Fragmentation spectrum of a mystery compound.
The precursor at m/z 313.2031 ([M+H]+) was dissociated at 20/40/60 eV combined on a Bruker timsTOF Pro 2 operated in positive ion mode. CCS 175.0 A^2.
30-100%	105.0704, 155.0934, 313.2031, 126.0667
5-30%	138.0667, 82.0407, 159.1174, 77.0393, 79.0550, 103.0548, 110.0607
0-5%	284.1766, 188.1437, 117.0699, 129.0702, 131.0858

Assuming [M+H]+, what neutral mass results? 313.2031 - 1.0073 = 312.1958 Da.
My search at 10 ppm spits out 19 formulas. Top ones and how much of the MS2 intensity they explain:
C15H25FN4O2 -1.1 ppm, 89%
C18H24N4O +2.6 ppm, 90%
C15H28N4OS -8.2 ppm, 88%
Tie-break: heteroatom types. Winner C18H24N4O (+2.6 ppm, RDBE 9); runner-up C15H25FN4O2 needs more element kinds.
Annotated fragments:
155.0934 C6H11N4O+, loss of C12H14
138.0667 C6H8N3O+, loss of C12H17N
126.0667 C5H8N3O+, loss of C13H17N
105.0704 C8H9+, loss of C10H16N4O
82.0407 C3H4N3+, loss of C15H21NO
Solution: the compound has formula C18H24N4O and SMILES c1cccc(CC(NCc2nnc3n2CCOC3)C2CC2)c1C.
